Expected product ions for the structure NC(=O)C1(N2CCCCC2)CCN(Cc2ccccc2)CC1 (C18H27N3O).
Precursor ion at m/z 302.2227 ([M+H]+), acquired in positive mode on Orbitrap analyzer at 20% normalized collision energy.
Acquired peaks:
98.060 35 C5H8NO+
188.107 5 C12H14NO+
217.134 100 C13H17N2O+
257.201 12 C17H25N2+
302.223 75 C18H28N3O+
